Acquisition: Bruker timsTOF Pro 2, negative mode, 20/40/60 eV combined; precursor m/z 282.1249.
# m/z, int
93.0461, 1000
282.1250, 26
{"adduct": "[M-H]-", "formula": "C16H17N3O2", "fragments": "93.0461 C5H5N2-", "smiles": "c1cncc(NC(=O)NC2CCOC2c2ccccc2)c1"}
